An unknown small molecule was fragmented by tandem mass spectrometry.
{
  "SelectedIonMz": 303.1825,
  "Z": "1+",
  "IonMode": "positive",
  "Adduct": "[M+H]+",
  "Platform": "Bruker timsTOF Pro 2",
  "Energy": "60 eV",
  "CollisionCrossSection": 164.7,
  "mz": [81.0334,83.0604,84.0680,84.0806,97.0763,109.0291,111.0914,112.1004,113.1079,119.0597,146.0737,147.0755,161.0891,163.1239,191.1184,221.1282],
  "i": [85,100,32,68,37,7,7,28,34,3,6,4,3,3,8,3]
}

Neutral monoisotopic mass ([M+H]+): 303.1825 - 1.0073 = 302.1752 Da
Taking C16H22N4O2 from the 17 candidates at 10 ppm (+3.1 ppm error, RDBE 8).
Which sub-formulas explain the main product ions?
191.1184 C11H15N2O+, loss of C5H8N2O
113.1079 C6H13N2+, loss of C10H10N2O2
112.1004 C6H12N2+, loss of C10H11N2O2
111.0914 C6H11N2+, loss of C10H12N2O2
97.0763 C5H9N2+, loss of C11H14N2O2
84.0806 C5H10N+, loss of C11H13N3O2
84.0680 C4H8N2+, loss of C12H15N2O2
83.0604 C4H7N2+, loss of C12H16N2O2
81.0334 C5H5O+, loss of C11H18N4O
Parts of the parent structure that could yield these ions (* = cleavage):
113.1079 *C1CN(*)CCN1CC
112.1004 *C1CN(*)CCN1CC
111.0914 *C1CN(*)CCN1CC
97.0763 *C(*)c1nccn1C
All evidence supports C16H22N4O2 with the connectivity CCN1CCN(C(=O)Cc2ccoc2)CC1c1nccn1C.
Because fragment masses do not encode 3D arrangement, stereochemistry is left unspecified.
